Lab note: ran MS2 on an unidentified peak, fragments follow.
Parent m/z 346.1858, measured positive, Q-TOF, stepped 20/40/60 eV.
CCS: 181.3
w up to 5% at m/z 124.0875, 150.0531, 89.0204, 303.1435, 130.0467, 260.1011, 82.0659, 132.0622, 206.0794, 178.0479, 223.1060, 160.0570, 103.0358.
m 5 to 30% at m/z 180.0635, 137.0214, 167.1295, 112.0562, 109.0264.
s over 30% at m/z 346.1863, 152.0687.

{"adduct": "[M+H]+", "formula": "C15H22F3N5O", "smiles": "CN1CC(C(=O)N2CCN(c3cnn(C)c3)CC2)C(C(F)(F)F)C1"}
